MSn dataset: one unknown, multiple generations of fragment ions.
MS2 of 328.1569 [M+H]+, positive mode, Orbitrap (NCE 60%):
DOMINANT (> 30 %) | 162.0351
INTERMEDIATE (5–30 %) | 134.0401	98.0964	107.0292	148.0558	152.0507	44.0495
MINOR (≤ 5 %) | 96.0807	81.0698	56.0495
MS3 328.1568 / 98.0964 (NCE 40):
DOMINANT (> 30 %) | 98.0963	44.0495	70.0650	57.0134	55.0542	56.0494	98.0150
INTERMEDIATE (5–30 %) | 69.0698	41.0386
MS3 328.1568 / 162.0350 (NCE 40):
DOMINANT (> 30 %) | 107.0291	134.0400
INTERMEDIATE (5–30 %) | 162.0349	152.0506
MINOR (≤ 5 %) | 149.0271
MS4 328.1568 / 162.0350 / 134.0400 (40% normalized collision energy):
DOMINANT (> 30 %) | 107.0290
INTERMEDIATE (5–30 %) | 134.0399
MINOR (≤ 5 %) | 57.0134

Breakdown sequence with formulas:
C17H19FN5O+, minus C11H7FN4O gives C6H12N+
C17H19FN5O+, minus C8H14N4 gives C9H5FNO+, minus CO gives C8H5FN+
FORMULA	C17H18FN5O
SMILES	O=C(c1cc2cc(F)ccc2[nH]1)N1CCCC(Cn2ccnn2)C1
